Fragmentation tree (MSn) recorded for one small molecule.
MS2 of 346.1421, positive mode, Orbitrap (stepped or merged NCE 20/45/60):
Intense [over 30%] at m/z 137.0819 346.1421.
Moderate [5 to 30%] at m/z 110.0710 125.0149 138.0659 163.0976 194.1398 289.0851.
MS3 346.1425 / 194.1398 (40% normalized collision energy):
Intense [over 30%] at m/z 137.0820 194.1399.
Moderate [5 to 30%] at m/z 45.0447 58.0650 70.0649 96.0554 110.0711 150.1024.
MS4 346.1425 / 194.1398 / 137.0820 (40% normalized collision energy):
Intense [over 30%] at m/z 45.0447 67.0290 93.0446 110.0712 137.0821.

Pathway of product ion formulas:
C17H21ClN5O+, minus C8H5ClO gives C9H16N5+, minus C3H7N gives C6H9N4+
Adduct	[M+H]+
Formula	C17H20ClN5O
Smiles	O=C(Cc1ccc(Cl)cc1)Nc1cc(N2CCN(C)CC2)ncn1
